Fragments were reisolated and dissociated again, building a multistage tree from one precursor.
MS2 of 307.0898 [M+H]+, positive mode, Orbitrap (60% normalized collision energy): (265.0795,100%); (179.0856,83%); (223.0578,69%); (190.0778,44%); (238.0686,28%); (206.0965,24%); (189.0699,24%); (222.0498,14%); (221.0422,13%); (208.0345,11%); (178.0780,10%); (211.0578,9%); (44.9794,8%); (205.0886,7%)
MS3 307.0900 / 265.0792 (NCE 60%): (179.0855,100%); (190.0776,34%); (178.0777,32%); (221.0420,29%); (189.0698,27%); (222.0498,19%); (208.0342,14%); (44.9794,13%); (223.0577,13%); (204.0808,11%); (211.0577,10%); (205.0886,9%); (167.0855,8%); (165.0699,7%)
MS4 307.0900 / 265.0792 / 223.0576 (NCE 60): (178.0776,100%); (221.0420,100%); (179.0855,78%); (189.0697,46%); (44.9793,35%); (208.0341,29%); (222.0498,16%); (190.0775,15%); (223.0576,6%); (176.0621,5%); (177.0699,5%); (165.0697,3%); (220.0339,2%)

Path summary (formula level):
C18H15N2OS+, minus C2H2O gives C16H13N2S+, minus CH2N2 gives C15H11S+
1. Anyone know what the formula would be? C18H14N2OS
2. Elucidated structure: CC(=O)Nc1nc(-c2ccc3c(c2)Cc2ccccc2-3)cs1
3. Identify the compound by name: N-[4-(9H-fluoren-2-yl)-1,3-thiazol-2-yl]acetamide
